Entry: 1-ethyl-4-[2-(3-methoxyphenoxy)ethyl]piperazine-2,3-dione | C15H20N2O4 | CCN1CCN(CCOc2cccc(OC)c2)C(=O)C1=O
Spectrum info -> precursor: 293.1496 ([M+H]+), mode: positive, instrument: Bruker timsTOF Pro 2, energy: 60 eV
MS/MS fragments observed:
-----
(68.050 34) "C4H6N+"
(69.045 31) "C3H5N2+"
(70.065 100) "C4H8N+"
(113.072 32) "C5H9N2O+"
(113.108 26) "C6H13N2+"
(141.066 49) "C6H9N2O2+"
(141.103 37) "C7H13N2O+"
(169.098 48) "C8H13N2O2+"
-----
